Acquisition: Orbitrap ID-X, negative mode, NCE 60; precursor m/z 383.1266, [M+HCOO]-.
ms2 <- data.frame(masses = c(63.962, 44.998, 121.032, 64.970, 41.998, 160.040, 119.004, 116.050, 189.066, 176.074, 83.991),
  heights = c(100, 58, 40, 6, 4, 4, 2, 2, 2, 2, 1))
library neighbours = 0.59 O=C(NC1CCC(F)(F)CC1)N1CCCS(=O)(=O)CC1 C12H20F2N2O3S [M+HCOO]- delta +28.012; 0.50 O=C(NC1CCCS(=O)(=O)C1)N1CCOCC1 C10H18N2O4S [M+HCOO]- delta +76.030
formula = C16H22N2O4S
precursor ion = C17H23N2O6S-
fragments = 160.040 C9H6NO2-; 121.032 C4H9O2S-; 64.970 HO2S-; 63.962 O2S-; 41.998 CNO-
smiles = CC(C)CS(=O)(=O)C1CN(C(=O)CNC(=O)c2ccccc2)C1
